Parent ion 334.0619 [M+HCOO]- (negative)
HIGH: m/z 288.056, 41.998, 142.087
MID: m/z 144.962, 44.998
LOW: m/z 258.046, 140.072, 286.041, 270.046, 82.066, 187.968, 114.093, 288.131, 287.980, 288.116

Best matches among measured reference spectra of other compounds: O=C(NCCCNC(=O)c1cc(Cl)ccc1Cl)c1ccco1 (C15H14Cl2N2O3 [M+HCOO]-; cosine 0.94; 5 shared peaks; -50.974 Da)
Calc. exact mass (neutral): 289.0636
Which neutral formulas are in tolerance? C13H17Cl2NO2 (+0.2 ppm), C7H14F3N5S2 (-2.0 ppm), C9H12FN5O3S (-2.7 ppm), C7H6F3N9O (-3.6 ppm), C10H16N3O3PS (-4.5 ppm); 23 CHNOPSFCl formulas within 5 ppm
Molecular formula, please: C13H17Cl2NO2
Precursor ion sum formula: C14H18Cl2NO4-
Neutral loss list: CH2O2 (formic acid from the adduct) to 288.056
Structural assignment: CC(C)CC(CO)NC(=O)c1cc(Cl)cc(Cl)c1
Instrument: Orbitrap ID-X, MSn scans merged into one pseudo-MS2
CE: stepped or merged NCE 15/20/40/60
